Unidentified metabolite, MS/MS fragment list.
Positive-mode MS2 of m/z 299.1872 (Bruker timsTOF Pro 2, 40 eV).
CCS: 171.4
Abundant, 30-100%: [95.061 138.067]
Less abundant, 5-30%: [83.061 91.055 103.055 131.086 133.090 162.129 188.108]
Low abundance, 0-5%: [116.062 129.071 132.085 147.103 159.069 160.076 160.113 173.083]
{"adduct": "[M+H]+", "neutral_mass": "298.1794", "precursor_ion": "C17H23N4O+", "fragments": "138.067 C6H8N3O+; 131.086 C10H11+; 103.055 C8H7+; 95.061 C5H7N2+; 91.055 C7H7+", "formula": "C17H22N4O", "rdbe": "9", "groups": "urea, benzene ring, pyrazole", "smiles": "CN(CC1(c2ccccc2)CC1)C(=O)NCc1ccnn1C"}
